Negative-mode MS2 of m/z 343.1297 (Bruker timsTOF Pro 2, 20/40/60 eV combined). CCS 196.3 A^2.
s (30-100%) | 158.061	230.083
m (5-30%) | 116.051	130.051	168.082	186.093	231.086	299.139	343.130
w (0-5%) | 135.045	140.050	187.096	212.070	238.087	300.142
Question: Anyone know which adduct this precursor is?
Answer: [M-H]-
Question: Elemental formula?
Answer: C18H20N2O5
Question: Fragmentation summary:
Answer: 299.139 C17H19N2O3-, 186.093 C12H12NO-, 168.082 C12H10N-, 158.061 C10H8NO-, 130.051 C5H8NO3-
Question: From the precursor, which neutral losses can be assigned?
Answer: CO2 (carbon dioxide) to 299.139
Question: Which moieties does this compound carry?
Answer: carboxylic acid; amide; benzene ring; morpholine
Question: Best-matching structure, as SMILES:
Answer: Cc1ccc(-c2cnc(CCC(=O)N3CCOCC3C(=O)O)o2)cc1
Question: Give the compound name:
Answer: 4-{3-[5-(4-methylphenyl)-1,3-oxazol-2-yl]propanoyl}morpholine-3-carboxylic acid
